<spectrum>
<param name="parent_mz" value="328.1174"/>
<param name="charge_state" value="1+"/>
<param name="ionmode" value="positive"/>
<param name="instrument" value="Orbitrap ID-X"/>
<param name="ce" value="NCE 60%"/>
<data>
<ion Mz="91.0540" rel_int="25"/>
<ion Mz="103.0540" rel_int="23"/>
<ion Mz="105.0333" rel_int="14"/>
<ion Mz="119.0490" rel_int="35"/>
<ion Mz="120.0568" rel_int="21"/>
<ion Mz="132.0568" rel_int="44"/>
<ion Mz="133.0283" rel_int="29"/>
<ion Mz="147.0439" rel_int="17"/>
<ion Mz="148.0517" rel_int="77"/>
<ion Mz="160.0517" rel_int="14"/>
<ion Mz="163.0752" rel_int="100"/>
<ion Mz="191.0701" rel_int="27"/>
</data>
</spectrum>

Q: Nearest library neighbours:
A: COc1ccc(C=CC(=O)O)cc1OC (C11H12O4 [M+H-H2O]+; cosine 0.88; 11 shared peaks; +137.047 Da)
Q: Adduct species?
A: [M+H]+
Q: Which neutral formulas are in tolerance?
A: C18H17NO5 (-1.7 ppm), C14H13F4N5 (-1.8 ppm), C11H22FN3O3S2 (+4.5 ppm); 26 CHNOPSFCl formulas within 5 ppm
Q: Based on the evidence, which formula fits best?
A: C18H17NO5
Q: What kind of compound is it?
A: Cinnamic acids and derivatives / Cinnamic acid amides
Q: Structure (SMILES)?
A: COc1ccc(C=CC(=O)Nc2ccccc2C(=O)O)cc1OC
Q: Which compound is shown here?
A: tranilast
